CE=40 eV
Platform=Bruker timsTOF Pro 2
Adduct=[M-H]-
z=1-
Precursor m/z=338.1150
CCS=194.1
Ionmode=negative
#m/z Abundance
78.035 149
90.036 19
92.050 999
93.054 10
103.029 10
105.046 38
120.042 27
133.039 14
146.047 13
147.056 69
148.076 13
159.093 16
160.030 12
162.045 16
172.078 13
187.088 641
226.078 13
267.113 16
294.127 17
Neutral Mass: 339.1219
Precursor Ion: C18H16N3O4-
Fragments: 187.088 C11H11N2O-, 92.050 C6H6N-, 78.035 C5H4N-
Formula: C18H17N3O4
Smiles: CC1CC(NC(=O)c2ccc(C(=O)O)nc2)C(=O)N1c1ccccc1
